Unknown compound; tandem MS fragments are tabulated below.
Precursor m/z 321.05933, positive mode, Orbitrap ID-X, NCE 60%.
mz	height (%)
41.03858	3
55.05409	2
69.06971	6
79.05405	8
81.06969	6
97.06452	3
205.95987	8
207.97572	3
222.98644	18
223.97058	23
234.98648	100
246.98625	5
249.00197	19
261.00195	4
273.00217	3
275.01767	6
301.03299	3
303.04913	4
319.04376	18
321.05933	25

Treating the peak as [M+H]+ leaves a neutral of 321.05933 - 1.0073 = 320.0521 Da.
Elemental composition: C15H17BrN2O, -1.2 ppm, RDBE 8.
Which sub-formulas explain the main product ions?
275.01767 C13H12BrN2+, loss of C2H6O
249.00197 C11H10BrN2+, loss of C4H8O
234.98648 C10H8BrN2+, loss of C5H10O
222.98644 C9H8BrN2+, loss of C6H10O
205.95987 C9H5BrN+, loss of C6H13NO
81.06969 C6H9+, loss of C9H9BrN2O
79.05405 C6H7+, loss of C9H11BrN2O
This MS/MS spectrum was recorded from OCC1CCN(c2ccc3ccc(Br)cc3n2)CC1, which has the formula C15H17BrN2O.
